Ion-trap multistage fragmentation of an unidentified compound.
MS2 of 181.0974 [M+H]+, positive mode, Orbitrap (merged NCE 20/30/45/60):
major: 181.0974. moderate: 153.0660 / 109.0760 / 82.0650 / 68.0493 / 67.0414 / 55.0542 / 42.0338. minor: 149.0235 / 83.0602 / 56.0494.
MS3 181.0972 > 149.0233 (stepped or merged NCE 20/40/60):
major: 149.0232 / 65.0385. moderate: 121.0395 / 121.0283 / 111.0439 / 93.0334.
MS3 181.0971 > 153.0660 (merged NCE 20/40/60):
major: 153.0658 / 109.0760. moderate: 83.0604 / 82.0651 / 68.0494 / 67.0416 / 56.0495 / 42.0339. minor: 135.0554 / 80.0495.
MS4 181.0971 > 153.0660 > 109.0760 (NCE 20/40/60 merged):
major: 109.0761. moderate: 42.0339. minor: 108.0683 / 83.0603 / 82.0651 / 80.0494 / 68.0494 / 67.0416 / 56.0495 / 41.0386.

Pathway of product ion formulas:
C9H13N2O2+ -(C2H4)-> C7H9N2O2+ -(CO2)-> C6H9N2+
Molecular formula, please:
C9H12N2O2
Can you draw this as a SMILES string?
Cn1ncc(C2CCC2)c1C(=O)O
